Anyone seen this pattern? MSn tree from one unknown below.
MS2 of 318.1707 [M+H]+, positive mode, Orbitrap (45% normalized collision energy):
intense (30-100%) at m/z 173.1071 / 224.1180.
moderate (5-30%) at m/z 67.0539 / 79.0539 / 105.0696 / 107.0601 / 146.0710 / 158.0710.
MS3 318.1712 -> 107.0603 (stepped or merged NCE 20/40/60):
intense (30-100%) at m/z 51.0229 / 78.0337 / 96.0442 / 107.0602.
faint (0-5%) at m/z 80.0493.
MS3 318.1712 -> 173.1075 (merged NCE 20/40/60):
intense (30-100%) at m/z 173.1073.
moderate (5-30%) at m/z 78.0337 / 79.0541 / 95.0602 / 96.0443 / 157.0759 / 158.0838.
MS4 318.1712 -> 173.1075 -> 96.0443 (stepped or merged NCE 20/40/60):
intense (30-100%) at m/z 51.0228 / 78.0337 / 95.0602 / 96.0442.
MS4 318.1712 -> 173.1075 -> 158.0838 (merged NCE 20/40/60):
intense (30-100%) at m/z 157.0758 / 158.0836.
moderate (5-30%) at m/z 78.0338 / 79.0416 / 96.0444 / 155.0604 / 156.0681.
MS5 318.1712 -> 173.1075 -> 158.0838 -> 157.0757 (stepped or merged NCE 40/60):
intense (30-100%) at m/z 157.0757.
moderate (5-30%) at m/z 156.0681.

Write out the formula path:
C19H20N5+ -(C13H13N3)-> C6H7N2+
C19H20N5+ -(C8H7N3)-> C11H13N2+ -(CH3)-> C10H10N2+ -(H)-> C10H9N2+
FORMULA: C19H19N5
NAME: 2-[5-(pyridin-2-yl)-octahydropyrrolo[3,4-b]pyrrol-1-yl]quinoxaline
SMILES: c1ccc(N2CC3CCN(c4cnc5ccccc5n4)C3C2)nc1
